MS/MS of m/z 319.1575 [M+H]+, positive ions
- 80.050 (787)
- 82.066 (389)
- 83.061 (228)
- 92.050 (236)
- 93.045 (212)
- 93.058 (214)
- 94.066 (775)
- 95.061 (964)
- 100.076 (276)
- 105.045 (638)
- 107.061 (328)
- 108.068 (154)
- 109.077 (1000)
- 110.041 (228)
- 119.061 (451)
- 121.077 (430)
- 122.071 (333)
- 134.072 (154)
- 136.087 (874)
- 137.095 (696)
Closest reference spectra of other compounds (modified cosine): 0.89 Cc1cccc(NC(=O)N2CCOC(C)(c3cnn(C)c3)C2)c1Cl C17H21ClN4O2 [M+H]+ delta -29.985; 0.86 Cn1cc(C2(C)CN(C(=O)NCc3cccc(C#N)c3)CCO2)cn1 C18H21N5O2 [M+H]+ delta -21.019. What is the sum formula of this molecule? C16H19FN4O2. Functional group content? urea, benzene ring, morpholine, pyrazole, aryl fluoride. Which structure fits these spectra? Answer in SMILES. Cn1cc(C2(C)CN(C(=O)Nc3ccccc3F)CCO2)cn1. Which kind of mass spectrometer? Bruker timsTOF Pro 2. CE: 60 eV.
